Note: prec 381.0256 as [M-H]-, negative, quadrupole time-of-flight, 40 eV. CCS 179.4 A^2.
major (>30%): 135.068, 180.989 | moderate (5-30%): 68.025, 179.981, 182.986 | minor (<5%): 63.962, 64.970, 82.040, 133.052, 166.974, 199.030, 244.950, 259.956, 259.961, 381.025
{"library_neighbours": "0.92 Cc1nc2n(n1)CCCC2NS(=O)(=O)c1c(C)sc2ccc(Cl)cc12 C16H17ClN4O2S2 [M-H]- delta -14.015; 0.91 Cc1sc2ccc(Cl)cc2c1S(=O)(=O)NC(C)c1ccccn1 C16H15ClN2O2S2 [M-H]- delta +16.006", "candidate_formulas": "C15H15ClN4O2S2 (+1.0 ppm), C18H8F2N4O2S (-1.9 ppm), C17H16Cl2N2O2S (+5.0 ppm), C12H6F3N8O2P (+6.6 ppm), C20H15ClN2S2 (-9.5 ppm); 210 CHNOPSFCl formulas within 10 ppm", "formula": "C15H15ClN4O2S2", "fragments": "180.989 C9H6ClS-; 179.981 C9H5ClS-; 135.068 C6H7N4-", "smiles": "Cc1sc2ccc(Cl)cc2c1S(=O)(=O)NC1CCCn2ncnc21", "name": "5-chloro-2-methyl-N-{5H,6H,7H,8H-[1,2,4]triazolo[1,5-a]pyridin-8-yl}-1-benzothiophene-3-sulfonamide"}
